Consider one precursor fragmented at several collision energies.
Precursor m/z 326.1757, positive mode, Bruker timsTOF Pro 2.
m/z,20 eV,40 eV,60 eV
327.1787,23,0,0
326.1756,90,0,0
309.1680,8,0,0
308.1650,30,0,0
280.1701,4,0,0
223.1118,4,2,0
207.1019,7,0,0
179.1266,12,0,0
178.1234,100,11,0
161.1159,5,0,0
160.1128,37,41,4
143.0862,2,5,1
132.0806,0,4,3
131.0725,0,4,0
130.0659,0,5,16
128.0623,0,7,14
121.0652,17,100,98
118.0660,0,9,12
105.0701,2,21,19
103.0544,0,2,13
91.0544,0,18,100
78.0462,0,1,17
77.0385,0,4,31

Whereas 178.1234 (C11H16NO+) is the most intense fragment under gentle conditions, 91.0544 (C7H7+) prevails under harsh ones.
Ionized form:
[M+H]+
What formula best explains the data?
C20H23NO3
Structural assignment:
COc1cccc(CC(=O)N2CC(C)OC(c3ccccc3)C2)c1
